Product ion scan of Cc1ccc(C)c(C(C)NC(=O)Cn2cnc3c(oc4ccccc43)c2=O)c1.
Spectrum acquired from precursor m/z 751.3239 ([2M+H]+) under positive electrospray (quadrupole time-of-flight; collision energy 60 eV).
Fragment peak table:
#m/z,height,Annotation
133.1017,1.00,C10H13+
376.1661,0.92,C22H22N3O3+
227.0460,0.43,C12H7N2O3+
187.0507,0.26,C10H7N2O2+
244.0731,0.22,C12H10N3O3+
199.0500,0.07,C11H7N2O2+
105.0700,0.03,C8H9+
160.0397,0.02,
190.1222,0.02,C12H16NO+
